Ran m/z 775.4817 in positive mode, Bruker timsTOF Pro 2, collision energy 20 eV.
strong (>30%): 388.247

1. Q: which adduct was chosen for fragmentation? [2M+H]+
2. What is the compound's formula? C19H29N7O2
